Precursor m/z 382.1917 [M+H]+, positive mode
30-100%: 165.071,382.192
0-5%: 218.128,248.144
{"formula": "C22H24FN3O2", "class": "Carbonyl compounds", "smiles": "O=C(CCCN1CCC(n2c(=O)[nH]c3ccccc32)CC1)c1ccc(F)cc1", "name": "Benperidol", "instrument": "Orbitrap ID-X", "collision_energy": "NCE 20"}
